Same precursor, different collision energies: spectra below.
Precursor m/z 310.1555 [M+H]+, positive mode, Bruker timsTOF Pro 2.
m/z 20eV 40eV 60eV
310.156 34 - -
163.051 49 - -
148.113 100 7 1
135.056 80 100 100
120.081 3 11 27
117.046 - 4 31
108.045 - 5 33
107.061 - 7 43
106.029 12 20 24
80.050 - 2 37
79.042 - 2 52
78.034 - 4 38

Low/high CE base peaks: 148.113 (C10H14N+) / 135.056 (C7H7N2O+).
1. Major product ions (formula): 163.051 C8H7N2O2+, 148.113 C10H14N+, 135.056 C7H7N2O+, 120.081 C8H10N+, 117.046 C7H5N2+, 108.045 C6H6NO+, 107.061 C6H7N2+, 106.029 C6H4NO+
2. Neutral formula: C18H19N3O2
3. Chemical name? N-[2-(4-methyl-1,2,3,4-tetrahydroquinolin-1-yl)-2-oxoethyl]pyridine-3-carboxamide
4. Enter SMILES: CC1CCN(C(=O)CNC(=O)c2cccnc2)c2ccccc21
